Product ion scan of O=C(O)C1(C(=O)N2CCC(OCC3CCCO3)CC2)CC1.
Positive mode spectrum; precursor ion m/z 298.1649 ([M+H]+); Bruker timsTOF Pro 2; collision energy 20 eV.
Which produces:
over 30%: m/z 142.050 [C6H8NO3+], 178.087 [C10H12NO2+], 196.098 [C10H14NO3+], 298.166 [C15H24NO5+]
5 to 30%: m/z 84.082 [C5H10N+], 113.024 [C5H5O3+], 280.155 [C15H22NO4+]
up to 5%: m/z 85.066 [C5H9O+], 97.029 [C5H5O2+], 110.061 [C6H8NO+], 130.051 [C5H8NO3+]
